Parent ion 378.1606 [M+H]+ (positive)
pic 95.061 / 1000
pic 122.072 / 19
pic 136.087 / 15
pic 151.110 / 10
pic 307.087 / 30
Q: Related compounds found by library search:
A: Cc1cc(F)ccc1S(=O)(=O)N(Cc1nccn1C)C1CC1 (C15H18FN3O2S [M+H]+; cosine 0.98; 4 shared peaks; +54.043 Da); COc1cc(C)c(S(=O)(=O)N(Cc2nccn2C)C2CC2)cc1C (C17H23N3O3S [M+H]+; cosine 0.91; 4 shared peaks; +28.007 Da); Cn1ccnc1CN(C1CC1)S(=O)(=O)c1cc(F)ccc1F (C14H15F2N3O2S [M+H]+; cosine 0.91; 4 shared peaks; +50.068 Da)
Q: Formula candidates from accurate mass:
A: C14H24FN5O4S (+0.1 ppm), C17H23N5O3S (+3.1 ppm), C18H16FN9 (+5.4 ppm), C14H19N9O4 (-7.1 ppm), C14H29F2NO4S2 (+7.2 ppm); 94 CHNOPSFCl formulas within 10 ppm
Q: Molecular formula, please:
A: C17H23N5O3S
Q: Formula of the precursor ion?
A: C17H24N5O3S+
Q: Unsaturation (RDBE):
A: 9
Q: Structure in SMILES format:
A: Cn1ccnc1CN(C1CC1)S(=O)(=O)c1c[nH]c(C(=O)N2CCCC2)c1
Q: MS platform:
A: Bruker timsTOF Pro 2
Q: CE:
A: 40 eV
Q: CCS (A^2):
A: 193.9
